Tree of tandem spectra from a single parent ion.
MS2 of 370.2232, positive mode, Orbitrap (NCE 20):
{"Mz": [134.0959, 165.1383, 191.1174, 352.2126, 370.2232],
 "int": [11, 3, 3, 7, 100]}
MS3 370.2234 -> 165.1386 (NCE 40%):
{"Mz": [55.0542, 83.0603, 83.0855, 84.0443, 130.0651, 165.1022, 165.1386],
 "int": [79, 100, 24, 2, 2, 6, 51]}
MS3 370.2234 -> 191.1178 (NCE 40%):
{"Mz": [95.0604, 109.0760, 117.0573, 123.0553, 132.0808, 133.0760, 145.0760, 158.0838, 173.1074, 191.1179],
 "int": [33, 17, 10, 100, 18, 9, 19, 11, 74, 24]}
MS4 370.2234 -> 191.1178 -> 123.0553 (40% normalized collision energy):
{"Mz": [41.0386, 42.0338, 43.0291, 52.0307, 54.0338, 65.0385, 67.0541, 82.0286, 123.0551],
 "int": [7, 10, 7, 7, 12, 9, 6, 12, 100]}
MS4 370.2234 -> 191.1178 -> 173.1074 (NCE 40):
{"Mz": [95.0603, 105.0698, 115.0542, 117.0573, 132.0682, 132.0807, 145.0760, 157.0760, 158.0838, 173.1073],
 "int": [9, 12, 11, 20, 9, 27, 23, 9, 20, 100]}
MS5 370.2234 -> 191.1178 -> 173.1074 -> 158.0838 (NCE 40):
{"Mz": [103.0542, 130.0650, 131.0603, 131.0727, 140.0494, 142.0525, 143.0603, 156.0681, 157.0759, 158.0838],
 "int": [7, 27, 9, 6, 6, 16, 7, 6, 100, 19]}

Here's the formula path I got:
C20H28N5O2+ -(C10H11N3O2)-> C10H17N2+
C20H28N5O2+ -(C9H13N3O)-> C11H15N2O+ -(C5H8)-> C6H7N2O+
C20H28N5O2+ -(C9H13N3O)-> C11H15N2O+ -(H2O)-> C11H13N2+ -(CH3)-> C10H10N2+
1. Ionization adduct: [M+H]+
2. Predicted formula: C20H27N5O2
3. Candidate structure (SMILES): c1(NC(=O)c2cn(C)nc2C2CCCCC2)ccc(N2CCOCC2)cn1
